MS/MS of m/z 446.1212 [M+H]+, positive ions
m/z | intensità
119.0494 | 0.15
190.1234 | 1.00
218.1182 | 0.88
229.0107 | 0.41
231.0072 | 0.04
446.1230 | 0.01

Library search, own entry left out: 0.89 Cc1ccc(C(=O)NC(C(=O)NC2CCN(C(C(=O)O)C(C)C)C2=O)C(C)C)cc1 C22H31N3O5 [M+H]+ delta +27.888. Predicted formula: C21H23N3O4S2. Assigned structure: Cc1cccc(C(=O)NC(C(=O)Nc2nc3ccc(S(C)(=O)=O)cc3s2)C(C)C)c1. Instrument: Bruker timsTOF Pro 2. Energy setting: 20 eV. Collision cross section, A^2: 217.8.
